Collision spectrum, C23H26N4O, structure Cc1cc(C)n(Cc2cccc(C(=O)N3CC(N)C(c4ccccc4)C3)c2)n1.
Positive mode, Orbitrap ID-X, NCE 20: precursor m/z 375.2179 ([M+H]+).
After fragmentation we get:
# INTENSE, over 30%
375.2177 [C23H27N4O+]
# MODERATE, 5 to 30%
119.0491 [C8H7O+], 213.1025 [C13H13N2O+], 279.1496 [C18H19N2O+]
# FAINT, up to 5%
144.0808 [C10H10N+], 146.0965 [C10H12N+], 165.0909
